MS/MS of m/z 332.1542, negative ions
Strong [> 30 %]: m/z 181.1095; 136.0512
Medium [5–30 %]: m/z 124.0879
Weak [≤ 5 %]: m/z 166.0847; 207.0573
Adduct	[M-H]-
Formula	C16H20FN5O2
Fragments	181.1095 C8H13N4O-; 136.0512 C6H6N3O-; 124.0879 C6H10N3-
Smiles	Cc1nn(C)c(C)c1NC(=O)CNC(=O)NCc1ccc(F)cc1
Name	2-({[(4-fluorophenyl)methyl]carbamoyl}amino)-N-(1,3,5-trimethyl-1H-pyrazol-4-yl)acetamide
Instrument	Bruker timsTOF Pro 2
Collision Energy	40 eV
Ccs	180.3
